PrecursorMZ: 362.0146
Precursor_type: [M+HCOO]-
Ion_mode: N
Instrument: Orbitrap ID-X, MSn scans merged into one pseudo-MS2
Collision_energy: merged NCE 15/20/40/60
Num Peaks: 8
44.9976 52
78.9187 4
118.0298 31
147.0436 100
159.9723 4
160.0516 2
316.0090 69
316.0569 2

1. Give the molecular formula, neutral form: C14H12BrN3O
2. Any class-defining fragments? 78.9187 = bromide
3. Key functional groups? benzene ring, furan, pyrazole, aryl bromide
4. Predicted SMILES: Brc1ccc(CNc2cc(-c3ccco3)[nH]n2)cc1
